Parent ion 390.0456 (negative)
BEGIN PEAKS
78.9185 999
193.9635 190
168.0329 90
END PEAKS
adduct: [M-H]-
formula: C17H18BrN3O3
smiles: Cc1cc(C(=O)N2CCC(C(=O)O)CC2)nn1-c1ccc(Br)cc1
name: 1-[1-(4-bromophenyl)-5-methyl-1H-pyrazole-3-carbonyl]piperidine-4-carboxylic acid
instrument: Bruker timsTOF Pro 2
collision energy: 60 eV
ccs: 201.0
